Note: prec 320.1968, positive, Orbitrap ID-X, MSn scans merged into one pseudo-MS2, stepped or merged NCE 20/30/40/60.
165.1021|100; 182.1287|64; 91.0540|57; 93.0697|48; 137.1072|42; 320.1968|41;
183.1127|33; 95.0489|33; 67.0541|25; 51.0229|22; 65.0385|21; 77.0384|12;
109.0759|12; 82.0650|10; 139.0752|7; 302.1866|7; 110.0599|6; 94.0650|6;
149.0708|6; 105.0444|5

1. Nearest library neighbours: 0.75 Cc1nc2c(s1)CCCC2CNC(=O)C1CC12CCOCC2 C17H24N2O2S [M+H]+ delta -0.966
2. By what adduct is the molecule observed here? [M+H]+
3. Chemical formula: C17H25N3O3
4. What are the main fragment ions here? 182.1287 C9H16N3O+, 165.1021 C9H13N2O+, 91.0540 C7H7+
5. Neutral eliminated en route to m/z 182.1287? C8H10O2
6. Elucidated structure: CCc1n[nH]c(=O)c(CNC(=O)C2CC23CCOCC3)c1CC
